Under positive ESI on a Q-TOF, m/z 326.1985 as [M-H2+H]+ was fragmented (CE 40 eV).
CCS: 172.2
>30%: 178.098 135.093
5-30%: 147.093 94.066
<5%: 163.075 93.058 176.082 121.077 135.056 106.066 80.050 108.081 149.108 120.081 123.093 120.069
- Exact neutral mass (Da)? 327.2059
- State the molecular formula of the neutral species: C18H25N5O
- Give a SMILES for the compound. Cn1cccc1CNC1CCC(=O)N(C2CC2)C1c1nccn1C
